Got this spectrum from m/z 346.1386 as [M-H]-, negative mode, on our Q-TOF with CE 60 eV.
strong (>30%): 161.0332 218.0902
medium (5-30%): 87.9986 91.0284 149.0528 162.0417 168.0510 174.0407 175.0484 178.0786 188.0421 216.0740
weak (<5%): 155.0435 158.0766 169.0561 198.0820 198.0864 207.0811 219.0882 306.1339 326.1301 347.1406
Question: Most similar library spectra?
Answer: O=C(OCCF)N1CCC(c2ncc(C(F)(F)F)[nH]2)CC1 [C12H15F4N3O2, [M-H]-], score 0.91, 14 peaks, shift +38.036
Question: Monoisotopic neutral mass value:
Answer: 347.1457
Question: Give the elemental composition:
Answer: C15H20F3N3O3
Question: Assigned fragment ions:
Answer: 218.0902 C9H11F3N3-; 216.0740 C9H9F3N3-; 178.0786 C9H9FN3-; 175.0484 C7H6F3N2-; 161.0332 C6H4F3N2-
Question: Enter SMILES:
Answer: O=C(OCC1CCCO1)N1CCC(c2ncc(C(F)(F)F)[nH]2)CC1
